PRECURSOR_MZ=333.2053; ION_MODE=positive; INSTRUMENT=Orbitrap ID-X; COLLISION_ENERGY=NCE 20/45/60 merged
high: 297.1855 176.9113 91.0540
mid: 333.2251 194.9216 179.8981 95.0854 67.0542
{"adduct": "[M+H-H2O]+", "formula": "C20H30O5", "fragments": "297.1855 C20H25O2+, 95.0854 C7H11+, 91.0540 C7H7+, 67.0542 C5H7+", "rdbe": "6", "class": "Prenol lipids / Diterpenoids", "np_class": "Terpenoids / Diterpenoids / Kaurane and Phyllocladane diterpenoids", "smiles": "C12CCC3C(=C)C(=O)C1(C(O)CC1C(C)(C)CCC(O)C12CO)C3O", "name": "kamebakaurin", "main_genus": "Isodon"}
